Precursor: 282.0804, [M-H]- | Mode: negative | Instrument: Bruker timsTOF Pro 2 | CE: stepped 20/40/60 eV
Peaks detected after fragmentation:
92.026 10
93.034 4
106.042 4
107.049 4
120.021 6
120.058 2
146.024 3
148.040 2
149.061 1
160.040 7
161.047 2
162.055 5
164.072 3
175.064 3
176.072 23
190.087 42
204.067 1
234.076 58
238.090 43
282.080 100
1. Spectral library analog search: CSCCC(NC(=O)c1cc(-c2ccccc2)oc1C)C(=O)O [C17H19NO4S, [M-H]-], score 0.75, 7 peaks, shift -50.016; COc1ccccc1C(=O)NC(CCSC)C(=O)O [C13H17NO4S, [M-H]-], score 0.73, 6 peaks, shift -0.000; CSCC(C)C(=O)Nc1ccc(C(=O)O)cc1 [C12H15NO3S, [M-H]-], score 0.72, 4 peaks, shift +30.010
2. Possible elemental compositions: C13H17NO4S (-0.5 ppm), C13H15ClFN3O (-3.9 ppm), C15H19Cl2N (-6.3 ppm), C13H14FNO5 (+7.3 ppm), C9H19ClN3O3P (+8.6 ppm); 28 CHNOPSFCl formulas within 10 ppm
3. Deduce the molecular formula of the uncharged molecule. C13H17NO4S
4. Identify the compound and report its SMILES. COc1ccc(C(=O)NC(CCSC)C(=O)O)cc1
